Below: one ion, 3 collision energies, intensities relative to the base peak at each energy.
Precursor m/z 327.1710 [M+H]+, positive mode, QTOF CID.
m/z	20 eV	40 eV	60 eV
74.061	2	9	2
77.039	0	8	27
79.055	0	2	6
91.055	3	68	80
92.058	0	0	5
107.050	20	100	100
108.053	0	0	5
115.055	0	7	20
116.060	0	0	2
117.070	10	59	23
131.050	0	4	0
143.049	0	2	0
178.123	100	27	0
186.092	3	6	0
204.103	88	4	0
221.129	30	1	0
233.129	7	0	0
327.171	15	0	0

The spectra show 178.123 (C11H16NO+) as the strongest signal at low energy, with 107.050 (C7H7O+) taking its place at high energy.
FRAGMENTS	221.129 C12H17N2O2+, 204.103 C12H14NO2+, 178.123 C11H16NO+, 117.070 C9H9+, 115.055 C9H7+, 107.050 C7H7O+, 91.055 C7H7+, 77.039 C6H5+
FORMULA	C19H22N2O3
SMILES	O=C(NCc1ccc(O)cc1)N1CCOC(Cc2ccccc2)C1
